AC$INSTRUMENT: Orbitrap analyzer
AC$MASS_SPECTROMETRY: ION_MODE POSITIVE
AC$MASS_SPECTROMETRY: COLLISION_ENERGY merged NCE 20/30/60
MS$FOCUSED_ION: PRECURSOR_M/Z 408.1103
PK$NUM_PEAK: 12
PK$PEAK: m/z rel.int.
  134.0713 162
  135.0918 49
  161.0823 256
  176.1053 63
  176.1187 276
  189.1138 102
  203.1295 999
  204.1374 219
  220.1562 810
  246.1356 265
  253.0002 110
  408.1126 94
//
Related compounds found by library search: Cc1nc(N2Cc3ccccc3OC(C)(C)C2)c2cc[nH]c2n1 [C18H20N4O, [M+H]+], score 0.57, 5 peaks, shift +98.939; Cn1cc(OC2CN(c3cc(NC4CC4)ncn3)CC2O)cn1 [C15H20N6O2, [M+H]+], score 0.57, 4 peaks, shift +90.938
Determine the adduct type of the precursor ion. [M+H]+
Give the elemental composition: C17H19Cl2N7O
Structural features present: urea; pyridine; pyrazole; aryl chloride
Please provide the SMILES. Cc1nn(C)c2nc(NNC(=O)Nc3cc(Cl)nc(Cl)c3)cc(C(C)C)c12
